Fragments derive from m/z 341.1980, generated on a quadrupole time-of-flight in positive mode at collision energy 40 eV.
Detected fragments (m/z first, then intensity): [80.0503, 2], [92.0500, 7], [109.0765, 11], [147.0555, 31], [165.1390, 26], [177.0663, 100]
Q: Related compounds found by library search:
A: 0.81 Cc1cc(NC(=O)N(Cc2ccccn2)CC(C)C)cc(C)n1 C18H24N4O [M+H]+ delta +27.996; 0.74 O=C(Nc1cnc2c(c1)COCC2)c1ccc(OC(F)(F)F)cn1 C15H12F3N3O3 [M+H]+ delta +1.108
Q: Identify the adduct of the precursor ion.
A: [M+H]+
Q: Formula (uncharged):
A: C19H24N4O2
Q: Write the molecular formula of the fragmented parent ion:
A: C19H25N4O2+
Q: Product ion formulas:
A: 177.0663 C9H9N2O2+; 165.1390 C10H17N2+; 147.0555 C8H7N2O+; 109.0765 C6H9N2+; 92.0500 C6H6N+
Q: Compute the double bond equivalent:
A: 10
Q: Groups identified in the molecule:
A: urea; pyridine
Q: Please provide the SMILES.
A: CC(C)CN(Cc1ccccn1)C(=O)Nc1cnc2c(c1)COCC2
